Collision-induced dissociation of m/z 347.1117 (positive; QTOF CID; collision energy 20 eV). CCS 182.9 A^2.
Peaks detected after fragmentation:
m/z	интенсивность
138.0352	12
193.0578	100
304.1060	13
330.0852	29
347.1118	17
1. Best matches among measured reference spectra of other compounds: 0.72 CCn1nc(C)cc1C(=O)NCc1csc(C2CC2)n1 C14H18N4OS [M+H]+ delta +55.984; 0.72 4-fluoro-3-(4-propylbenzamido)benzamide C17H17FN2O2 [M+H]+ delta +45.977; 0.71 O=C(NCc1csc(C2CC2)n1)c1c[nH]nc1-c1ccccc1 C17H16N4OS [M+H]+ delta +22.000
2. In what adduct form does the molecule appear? [M+H]+
3. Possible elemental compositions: C13H19ClN4O5 (+0.1 ppm), C17H13F3N4O (+0.8 ppm), C14H22F4OS2 (-1.1 ppm), C12H16F2N6O2S (+6.0 ppm), C14H17F3N4OS (-8.9 ppm); 94 CHNOPSFCl formulas within 10 ppm
4. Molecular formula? C17H13F3N4O
5. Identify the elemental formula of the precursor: C17H14F3N4O+
6. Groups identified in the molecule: amide; aniline nitrogen; benzene ring; pyrazole; aryl fluoride
7. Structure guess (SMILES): NC(=O)c1ccc(NCc2ccn(-c3c(F)cccc3F)n2)cc1F
8. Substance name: 4-({[1-(2,6-difluorophenyl)-1H-pyrazol-3-yl]methyl}amino)-2-fluorobenzamide
